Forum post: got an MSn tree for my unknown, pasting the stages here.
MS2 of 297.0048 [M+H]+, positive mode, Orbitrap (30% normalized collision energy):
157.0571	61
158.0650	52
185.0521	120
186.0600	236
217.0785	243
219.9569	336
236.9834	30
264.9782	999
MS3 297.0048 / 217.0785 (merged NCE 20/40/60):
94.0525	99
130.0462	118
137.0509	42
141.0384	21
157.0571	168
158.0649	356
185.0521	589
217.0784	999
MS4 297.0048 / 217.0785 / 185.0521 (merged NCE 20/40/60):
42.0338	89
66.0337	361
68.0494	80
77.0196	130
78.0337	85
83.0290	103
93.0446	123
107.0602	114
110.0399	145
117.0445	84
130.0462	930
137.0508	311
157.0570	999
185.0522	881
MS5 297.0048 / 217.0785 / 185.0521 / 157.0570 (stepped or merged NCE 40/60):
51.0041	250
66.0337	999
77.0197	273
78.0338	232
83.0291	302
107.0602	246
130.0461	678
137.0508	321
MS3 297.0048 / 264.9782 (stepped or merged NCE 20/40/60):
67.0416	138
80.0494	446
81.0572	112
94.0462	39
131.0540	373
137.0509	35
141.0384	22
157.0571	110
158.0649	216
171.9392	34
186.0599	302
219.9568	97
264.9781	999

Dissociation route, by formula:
C9H12BrF2N2O2+, minus BrH gives C9H11F2N2O2+, minus CH4O gives C8H7F2N2O+, minus CO gives C7H7F2N2+
C9H12BrF2N2O2+, minus CH4O gives C8H8BrF2N2O+
- What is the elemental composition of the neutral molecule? C9H11BrF2N2O2
- Enter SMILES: c1(Br)cc(C(=O)OC)n(CC(F)(F)CN)c1
